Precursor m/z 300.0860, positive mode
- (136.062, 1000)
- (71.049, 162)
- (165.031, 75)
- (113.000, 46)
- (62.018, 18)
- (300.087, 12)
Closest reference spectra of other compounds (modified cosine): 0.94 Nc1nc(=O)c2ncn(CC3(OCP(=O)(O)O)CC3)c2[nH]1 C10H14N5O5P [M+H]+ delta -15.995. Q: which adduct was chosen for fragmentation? [M+H]+. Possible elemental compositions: C10H14N5O4P (+1.3 ppm), C8H14F5NO5 (-1.6 ppm), C12H9F4N5 (-2.3 ppm), C7H15F2N7S2 (-3.7 ppm); 20 CHNOPSFCl formulas within 5 ppm. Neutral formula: C10H14N5O4P. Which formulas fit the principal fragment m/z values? 165.031 C5H10O4P+, 136.062 C5H6N5+, 71.049 C4H7O+. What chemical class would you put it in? Imidazopyrimidines / Purines and purine derivatives. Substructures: imidazole, pyrimidine. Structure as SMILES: Nc1ncc2ncn(CC3(OCP(=O)(O)O)CC3)c2n1. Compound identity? Besifovir. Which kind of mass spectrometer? Orbitrap ID-X. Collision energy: NCE 30%.
